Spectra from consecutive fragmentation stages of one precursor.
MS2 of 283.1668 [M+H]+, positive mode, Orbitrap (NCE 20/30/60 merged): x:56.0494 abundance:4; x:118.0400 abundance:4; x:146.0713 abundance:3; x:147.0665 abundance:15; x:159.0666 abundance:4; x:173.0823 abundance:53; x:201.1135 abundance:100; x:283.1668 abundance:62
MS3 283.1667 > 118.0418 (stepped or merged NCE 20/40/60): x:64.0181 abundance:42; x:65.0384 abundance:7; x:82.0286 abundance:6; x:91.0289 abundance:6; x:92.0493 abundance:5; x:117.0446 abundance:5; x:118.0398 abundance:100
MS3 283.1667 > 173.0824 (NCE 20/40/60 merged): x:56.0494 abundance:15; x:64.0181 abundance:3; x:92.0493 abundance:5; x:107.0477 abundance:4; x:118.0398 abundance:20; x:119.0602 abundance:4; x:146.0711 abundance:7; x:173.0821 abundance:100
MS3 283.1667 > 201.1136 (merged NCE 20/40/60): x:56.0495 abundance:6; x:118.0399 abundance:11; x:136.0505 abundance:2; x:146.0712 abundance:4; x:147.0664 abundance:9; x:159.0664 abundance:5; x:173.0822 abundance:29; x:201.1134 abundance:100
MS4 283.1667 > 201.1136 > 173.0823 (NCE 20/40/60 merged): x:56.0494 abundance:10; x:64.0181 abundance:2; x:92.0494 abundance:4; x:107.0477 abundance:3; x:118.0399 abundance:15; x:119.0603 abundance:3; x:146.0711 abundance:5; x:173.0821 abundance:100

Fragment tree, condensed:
C15H19N6+ -(C6H10N2)-> C9H9N4+
C15H19N6+ -(C4H6N2)-> C11H13N4+ -(C2H4)-> C9H9N4+
Predicted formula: C15H18N6
Give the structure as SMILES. N1(c2ncnc3[nH]ccc23)CCCC(n2cc(C)cn2)C1
